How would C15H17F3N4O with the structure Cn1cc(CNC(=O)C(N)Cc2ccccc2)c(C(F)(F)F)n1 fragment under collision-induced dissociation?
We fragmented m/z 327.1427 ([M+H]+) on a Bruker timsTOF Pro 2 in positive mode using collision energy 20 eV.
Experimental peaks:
LARGE (>30%)	120.0813 [C8H10N+] / 163.0485 [C6H6F3N2+]
MEDIUM (5-30%)	109.0453 / 180.0744 [C6H9F3N3+] / 192.0937 / 282.1218 [C14H15F3N3+] / 327.1433 [C15H18F3N4O+]
SMALL (<5%)	138.0672 [C6H8N3O+] / 246.1046
Collision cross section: 176.7
